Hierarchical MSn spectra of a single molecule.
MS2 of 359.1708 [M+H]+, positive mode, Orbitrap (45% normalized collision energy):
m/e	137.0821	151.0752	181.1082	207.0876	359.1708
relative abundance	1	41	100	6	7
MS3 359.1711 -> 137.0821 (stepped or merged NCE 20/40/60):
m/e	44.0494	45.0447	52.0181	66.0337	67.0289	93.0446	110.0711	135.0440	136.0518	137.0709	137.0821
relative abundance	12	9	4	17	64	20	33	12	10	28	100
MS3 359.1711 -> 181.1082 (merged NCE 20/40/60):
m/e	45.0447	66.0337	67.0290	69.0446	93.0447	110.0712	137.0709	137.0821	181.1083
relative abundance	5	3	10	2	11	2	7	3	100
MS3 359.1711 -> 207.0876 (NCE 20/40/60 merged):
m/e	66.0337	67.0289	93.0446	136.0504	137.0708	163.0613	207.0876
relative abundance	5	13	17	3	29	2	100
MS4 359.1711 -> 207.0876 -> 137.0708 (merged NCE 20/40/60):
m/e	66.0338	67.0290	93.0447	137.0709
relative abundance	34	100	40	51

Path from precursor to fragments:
C18H23N4O4+ -(C12H14O4)-> C6H9N4+
C18H23N4O4+ -(C10H10O3)-> C8H13N4O+
C18H23N4O4+ -(C9H12O2)-> C9H11N4O2+
1. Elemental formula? C18H22N4O4
2. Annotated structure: O1CCN(c2cc(NC(=O)Cc3ccc(OC)c(OC)c3)ncn2)CC1
